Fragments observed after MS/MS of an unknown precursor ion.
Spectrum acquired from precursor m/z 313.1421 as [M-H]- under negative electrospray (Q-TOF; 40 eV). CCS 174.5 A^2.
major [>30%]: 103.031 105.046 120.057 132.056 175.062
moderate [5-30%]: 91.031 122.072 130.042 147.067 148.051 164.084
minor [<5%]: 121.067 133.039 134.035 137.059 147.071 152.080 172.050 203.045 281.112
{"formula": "C15H18N6O2", "smiles": "O=C(c1cc(C#N)cn1C)N1CC(OC)CC1c1nc(C)n[nH]1"}
